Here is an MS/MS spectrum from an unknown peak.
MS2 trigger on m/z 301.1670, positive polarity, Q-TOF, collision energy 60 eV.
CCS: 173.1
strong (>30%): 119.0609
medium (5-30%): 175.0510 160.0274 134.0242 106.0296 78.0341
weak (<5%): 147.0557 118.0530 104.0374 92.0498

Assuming [M+H]+, subtracting the adduct gives 301.1670 - 1.0073 = 300.1597 Da for the neutral.
Within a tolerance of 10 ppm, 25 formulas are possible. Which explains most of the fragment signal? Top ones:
C13H21FN4O3 -0.2 ppm, 65%
C16H20N4O2 +3.7 ppm, 100%
C11H21ClN8 +6.5 ppm, 65%
C9H17FN10O +8.8 ppm, 67%
Peak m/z 175.0510 is consistent with C9H7N2O2+, a subformula of C16H20N4O2 but not of C9H17FN10O.
The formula C16H20N4O2 best accounts for the observed fragments, at +3.7 ppm and RDBE 9.
Taking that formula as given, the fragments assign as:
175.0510 C9H7N2O2+, loss of C7H14N2
160.0274 C8H4N2O2+, loss of C8H17N2
134.0242 C7H4NO2+, loss of C9H17N3
119.0609 C7H7N2+, loss of C9H14N2O2
106.0296 C6H4NO+, loss of C10H17N3O
92.0498 C6H6N+, loss of C10H15N3O2
78.0341 C5H4N+, loss of C11H17N3O2
ID: c1cc(-c2cnn(C)c2)c(C(=O)N2CC3CCCC3(N)C2)o1  FORMULA: C16H20N4O2
